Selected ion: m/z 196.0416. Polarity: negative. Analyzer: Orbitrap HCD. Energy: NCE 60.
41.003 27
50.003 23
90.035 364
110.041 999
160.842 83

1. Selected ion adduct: [M-H]-
2. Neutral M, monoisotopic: 197.0488
3. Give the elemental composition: C9H8FNO3
4. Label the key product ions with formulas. 110.041 C6H5FN-; 90.035 C6H4N-
5. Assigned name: 2-acetamido-6-fluorobenzoic acid
6. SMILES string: CC(=O)Nc1cccc(F)c1C(=O)O
